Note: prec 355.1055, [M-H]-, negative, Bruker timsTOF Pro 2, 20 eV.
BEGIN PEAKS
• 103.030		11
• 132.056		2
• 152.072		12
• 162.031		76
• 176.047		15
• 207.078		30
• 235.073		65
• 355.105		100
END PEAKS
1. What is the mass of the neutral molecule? 356.1121
2. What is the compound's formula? C17H16N4O5
3. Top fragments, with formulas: 176.047 C8H6N3O2-, 162.031 C7H4N3O2-, 152.072 C8H10NO2-
4. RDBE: 12
5. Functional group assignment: amide, methoxy, benzene ring, pyridine
6. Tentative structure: c1cccc(-c2noc(=O)n2CC(=O)Nc2cc(OC)cc(OC)c2)n1
